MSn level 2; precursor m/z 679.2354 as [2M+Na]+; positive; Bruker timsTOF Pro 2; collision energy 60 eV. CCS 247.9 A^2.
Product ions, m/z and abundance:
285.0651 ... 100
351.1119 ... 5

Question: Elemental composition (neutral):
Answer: C18H17FN2O3
Question: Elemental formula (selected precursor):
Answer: C36H34F2N4NaO6+
Question: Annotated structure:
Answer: O=C(CN1C(=O)C2C3C=CC(C3)C2C1=O)NCc1cccc(F)c1
Question: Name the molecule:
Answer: 2-{3,5-dioxo-4-azatricyclo[5.2.1.0,2,6]dec-8-en-4-yl}-N-[(3-fluorophenyl)methyl]acetamide
